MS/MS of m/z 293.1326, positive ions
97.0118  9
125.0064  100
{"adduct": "[M+H]+", "formula": "C15H20N2O2S", "smiles": "Cc1cscc1C(=O)N1CCCN(C(=O)C2CC2)CC1", "instrument": "Bruker timsTOF Pro 2", "collision_energy": "40 eV", "ccs": "161.5"}
